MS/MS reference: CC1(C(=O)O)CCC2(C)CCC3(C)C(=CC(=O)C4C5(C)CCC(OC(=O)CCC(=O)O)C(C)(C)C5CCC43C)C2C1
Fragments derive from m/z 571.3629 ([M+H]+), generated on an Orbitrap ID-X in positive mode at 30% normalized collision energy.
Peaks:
Ion m/z:
453.3358,217.1581,189.1632,149.1318,177.1631,123.1162,95.0850,135.1162,235.1685,407.3307,357.2419,175.1476,435.3264,163.1477,191.1784,161.1319,263.1629,109.1006,317.2103,121.1005
Abundance:
1.000,0.232,0.201,0.154,0.151,0.118,0.111,0.108,0.095,0.092,0.091,0.089,0.088,0.080,0.079,0.078,0.078,0.073,0.070,0.054
